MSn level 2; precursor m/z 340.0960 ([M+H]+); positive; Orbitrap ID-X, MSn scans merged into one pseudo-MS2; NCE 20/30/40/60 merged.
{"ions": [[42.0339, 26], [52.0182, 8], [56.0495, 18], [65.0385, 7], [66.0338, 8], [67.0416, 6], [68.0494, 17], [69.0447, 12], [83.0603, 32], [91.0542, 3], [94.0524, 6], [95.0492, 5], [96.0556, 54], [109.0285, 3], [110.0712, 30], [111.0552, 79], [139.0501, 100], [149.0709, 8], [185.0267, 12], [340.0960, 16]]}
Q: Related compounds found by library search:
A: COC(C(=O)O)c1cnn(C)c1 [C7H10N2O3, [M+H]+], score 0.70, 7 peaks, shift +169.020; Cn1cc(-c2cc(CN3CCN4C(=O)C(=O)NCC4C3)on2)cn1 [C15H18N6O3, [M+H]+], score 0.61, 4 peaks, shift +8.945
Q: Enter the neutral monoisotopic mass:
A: 339.0889
Q: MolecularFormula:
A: C14H17N3O5S
Q: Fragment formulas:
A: 139.0501 C6H7N2O2+, 111.0552 C5H7N2O+, 110.0712 C5H8N3+, 96.0556 C4H6N3+, 83.0603 C4H7N2+
Q: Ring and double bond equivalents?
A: 8
Q: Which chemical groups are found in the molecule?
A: carboxylic acid; sulfonamide; benzene ring; pyrazole
Q: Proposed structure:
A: CCOc1ccc(S(=O)(=O)NC(C(=O)O)c2cnn(C)c2)cc1
